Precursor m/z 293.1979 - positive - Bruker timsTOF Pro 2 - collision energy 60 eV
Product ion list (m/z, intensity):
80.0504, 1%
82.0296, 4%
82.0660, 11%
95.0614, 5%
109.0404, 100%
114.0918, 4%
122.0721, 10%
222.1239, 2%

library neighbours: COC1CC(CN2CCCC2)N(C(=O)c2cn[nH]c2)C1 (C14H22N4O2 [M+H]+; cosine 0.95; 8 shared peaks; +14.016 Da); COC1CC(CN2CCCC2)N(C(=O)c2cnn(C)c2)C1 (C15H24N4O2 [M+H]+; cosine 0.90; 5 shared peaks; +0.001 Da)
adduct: [M+H]+
candidate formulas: C15H24N4O2 (+2.4 ppm), C14H29ClN2O2 (-3.9 ppm), C10H25ClN8 (+5.3 ppm), C8H21FN10O (+7.7 ppm); 10 CHNOPSFCl formulas within 10 ppm
formula: C15H24N4O2
fragments: 122.0721 C6H8N3+, 114.0918 C6H12NO+, 109.0404 C5H5N2O+, 82.0660 C5H8N+, 82.0296 C4H4NO+
smiles: C1C(OC)CN(C(=O)c2cn[nH]c2C)C1CN1CCCC1
